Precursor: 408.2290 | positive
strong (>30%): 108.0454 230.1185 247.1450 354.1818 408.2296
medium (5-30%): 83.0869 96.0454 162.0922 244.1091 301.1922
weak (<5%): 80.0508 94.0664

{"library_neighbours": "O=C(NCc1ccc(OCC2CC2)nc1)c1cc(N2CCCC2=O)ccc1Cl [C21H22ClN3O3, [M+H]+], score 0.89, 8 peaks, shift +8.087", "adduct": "[M+H]+", "candidate_formulas": "C21H36ClF2NS (-1.9 ppm), C24H29N3O3 (+2.0 ppm), C18H34FN3O4S (-9.0 ppm); 63 CHNOPSFCl formulas within 10 ppm", "formula": "C24H29N3O3", "groups": "amide, benzene ring, pyridine", "smiles": "C(Oc1ccc(CNC(=O)c2cccc(NC(=O)C3CCCCC3)c2)cn1)C1CC1", "instrument": "Bruker timsTOF Pro 2", "collision_energy": "20/40/60 eV combined", "ccs": "205.7"}
